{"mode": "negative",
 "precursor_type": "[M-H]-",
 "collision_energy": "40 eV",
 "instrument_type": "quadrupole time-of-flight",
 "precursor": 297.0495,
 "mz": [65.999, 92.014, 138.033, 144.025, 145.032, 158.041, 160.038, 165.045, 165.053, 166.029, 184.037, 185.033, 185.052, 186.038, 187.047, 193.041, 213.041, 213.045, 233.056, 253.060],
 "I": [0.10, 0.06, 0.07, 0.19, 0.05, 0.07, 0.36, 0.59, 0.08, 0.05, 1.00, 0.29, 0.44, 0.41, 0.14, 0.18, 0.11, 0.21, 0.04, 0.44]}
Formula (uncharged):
C13H9F3N2O3
Annotation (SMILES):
Cc1cc(=O)c(C(=O)O)nn1-c1ccccc1C(F)(F)F
